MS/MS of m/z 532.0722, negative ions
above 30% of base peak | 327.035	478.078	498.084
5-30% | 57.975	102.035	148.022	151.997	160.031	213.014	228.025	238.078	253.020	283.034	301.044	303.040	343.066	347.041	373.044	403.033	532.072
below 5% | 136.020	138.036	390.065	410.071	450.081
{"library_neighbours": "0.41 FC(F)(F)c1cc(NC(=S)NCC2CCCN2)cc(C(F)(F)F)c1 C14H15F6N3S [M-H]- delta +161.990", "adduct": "[M-H]-", "formula": "C23H15F8N3OS", "rdbe": "14", "instrument": "Orbitrap ID-X", "collision_energy": "merged NCE 15/20/60"}
